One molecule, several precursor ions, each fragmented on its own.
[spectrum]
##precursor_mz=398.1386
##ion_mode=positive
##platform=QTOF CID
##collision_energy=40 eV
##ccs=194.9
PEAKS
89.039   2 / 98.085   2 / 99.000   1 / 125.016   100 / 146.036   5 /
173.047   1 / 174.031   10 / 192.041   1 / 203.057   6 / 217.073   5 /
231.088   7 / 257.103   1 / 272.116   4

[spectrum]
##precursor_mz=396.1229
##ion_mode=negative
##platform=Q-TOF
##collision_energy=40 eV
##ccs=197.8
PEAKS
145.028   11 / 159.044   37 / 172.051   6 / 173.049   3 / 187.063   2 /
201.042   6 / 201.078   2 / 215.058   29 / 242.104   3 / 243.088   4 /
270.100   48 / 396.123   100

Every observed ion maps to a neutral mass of 397.1313 from 398.1386 as [M+H]+; 397.1302 from 396.1229 as [M-H]-.
Neutral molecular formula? C20H20ClN5O2. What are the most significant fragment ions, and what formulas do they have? from the [M+H]+ precursor, 231.088 C11H11N4O2+, 217.073 C10H9N4O2+, 203.057 C9H7N4O2+, 125.016 C7H6Cl+. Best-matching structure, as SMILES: O=C(c1cc2c(=O)[nH]cnc2cn1)N1CCCN(Cc2ccc(Cl)cc2)CC1.
